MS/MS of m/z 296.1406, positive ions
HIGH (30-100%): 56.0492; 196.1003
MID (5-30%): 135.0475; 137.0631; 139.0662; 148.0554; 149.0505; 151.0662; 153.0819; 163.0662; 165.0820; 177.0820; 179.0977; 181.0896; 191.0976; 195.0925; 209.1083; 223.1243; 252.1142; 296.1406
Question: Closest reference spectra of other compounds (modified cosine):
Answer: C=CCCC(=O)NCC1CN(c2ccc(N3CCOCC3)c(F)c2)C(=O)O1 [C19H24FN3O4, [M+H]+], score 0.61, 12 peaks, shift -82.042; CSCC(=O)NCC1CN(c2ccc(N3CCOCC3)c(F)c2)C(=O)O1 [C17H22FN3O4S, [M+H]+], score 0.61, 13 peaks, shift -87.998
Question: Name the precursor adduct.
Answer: [M+H]+
Question: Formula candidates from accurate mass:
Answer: C14H18FN3O3 (+0.4 ppm), C11H23Cl2N5 (+0.9 ppm), C15H22NO3P (-1.4 ppm), C17H17N3O2 (+4.2 ppm); 12 CHNOPSFCl formulas within 5 ppm
Question: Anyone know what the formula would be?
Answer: C14H18FN3O3
Question: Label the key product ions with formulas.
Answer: 196.1003 C10H13FN2O+; 181.0896 C10H12FNO+; 56.0492 C3H6N+
Question: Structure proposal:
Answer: NCC1CN(c2ccc(N3CCOCC3)c(F)c2)C(=O)O1
Question: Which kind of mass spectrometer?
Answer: Orbitrap ID-X
Question: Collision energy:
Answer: NCE 45%
